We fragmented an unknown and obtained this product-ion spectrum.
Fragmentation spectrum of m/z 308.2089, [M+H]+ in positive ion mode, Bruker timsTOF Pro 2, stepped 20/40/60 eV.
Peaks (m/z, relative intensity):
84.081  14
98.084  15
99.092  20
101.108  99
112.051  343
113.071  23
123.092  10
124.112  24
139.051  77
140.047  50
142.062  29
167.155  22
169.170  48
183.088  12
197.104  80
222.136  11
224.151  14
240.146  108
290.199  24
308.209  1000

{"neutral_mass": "307.2008", "precursor_ion": "C15H26N5O2+", "fragments": "240.146 C10H18N5O2+; 197.104 C8H13N4O2+; 140.047 C5H6N3O2+; 112.051 C4H6N3O+; 101.108 C5H13N2+", "formula": "C15H25N5O2", "rdbe": "6", "groups": "amide; tertiary amine", "smiles": "Cn1cnn(CC(=O)N2CCCN(C3CCCC3)CC2)c1=O"}
